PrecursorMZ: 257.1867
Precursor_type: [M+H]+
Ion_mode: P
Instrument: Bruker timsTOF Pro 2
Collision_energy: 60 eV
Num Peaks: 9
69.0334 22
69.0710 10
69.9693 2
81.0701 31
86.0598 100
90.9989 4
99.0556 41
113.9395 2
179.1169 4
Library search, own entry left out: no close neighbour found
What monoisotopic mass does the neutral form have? 256.1787
Formulas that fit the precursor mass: C13H24N2O3 (+2.9 ppm), C11H21FN6 (-6.8 ppm), C13H24F4 (-7.8 ppm)
Empirical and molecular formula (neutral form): C13H24N2O3
Fragment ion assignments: 179.1169 C10H15N2O+; 99.0556 C4H7N2O+; 86.0598 C4H8NO+; 81.0701 C6H9+; 69.0710 C5H9+; 69.0334 C4H5O+
Which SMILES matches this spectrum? O=C(NCC1CCCCCC1)NC1COCC1O
